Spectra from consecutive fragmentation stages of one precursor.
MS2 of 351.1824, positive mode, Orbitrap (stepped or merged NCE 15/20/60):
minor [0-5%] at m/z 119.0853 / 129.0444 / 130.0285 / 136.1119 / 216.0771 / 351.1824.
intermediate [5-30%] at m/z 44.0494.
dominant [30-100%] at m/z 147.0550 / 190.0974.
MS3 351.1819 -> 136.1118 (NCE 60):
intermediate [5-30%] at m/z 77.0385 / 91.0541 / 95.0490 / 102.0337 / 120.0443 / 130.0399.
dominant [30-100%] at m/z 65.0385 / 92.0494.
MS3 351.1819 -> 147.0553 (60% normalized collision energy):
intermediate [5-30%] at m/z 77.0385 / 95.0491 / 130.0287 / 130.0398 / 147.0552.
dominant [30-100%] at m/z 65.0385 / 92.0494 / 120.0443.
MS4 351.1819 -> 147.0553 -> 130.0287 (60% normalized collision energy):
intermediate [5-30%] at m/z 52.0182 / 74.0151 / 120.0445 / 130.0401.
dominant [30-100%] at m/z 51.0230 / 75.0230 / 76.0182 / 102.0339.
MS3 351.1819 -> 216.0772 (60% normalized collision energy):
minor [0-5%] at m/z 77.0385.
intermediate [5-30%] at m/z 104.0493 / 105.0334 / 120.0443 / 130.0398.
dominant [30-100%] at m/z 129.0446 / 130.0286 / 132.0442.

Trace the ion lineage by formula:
C20H23N4O2+ -(C11H9N3O2)-> C9H14N+
C20H23N4O2+ -(C12H16N2O)-> C8H7N2O+ -(H3N)-> C8H4NO+
C20H23N4O2+ -(C9H13N)-> C11H10N3O2+
adduct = [M+H]+
formula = C20H22N4O2
smiles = Cc1cccc(CCNC(=O)N(C)Cc2nc3ccccc3c(=O)[nH]2)c1
